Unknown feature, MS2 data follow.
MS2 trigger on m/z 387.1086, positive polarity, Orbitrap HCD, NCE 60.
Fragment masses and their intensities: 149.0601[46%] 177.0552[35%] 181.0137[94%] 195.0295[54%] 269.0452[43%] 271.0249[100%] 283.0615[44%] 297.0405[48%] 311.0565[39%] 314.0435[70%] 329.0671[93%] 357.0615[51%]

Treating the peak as [M+H]+ leaves a neutral of 387.1086 - 1.0073 = 386.1013 Da.
There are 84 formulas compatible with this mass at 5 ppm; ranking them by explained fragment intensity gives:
C13H18N6O6S +1.2 ppm, 100%
C20H18O8 +3.0 ppm, 100%
C11H20F2N6O3S2 +1.8 ppm, 95%
Tied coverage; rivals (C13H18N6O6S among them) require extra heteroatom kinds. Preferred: C20H18O8, +3.0 ppm, RDBE 12.
Subformula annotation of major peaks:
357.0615 C18H13O8+, loss of C2H6
329.0671 C17H13O7+, loss of C3H6O
311.0565 C17H11O6+, loss of C3H8O2
177.0552 C10H9O3+, loss of C10H10O5
149.0601 C9H9O2+, loss of C11H10O6
What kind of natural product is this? Shikimates and Phenylpropanoids / Isoflavonoids / Isoflavones
List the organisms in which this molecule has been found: Iris domestica, Iris tingitana, among others
The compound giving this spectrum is Irisflorentin, C20H18O8, SMILES O(C)c1cc(-c2coc3cc4c(c(OC)c3c2=O)OCO4)cc(OC)c1OC.
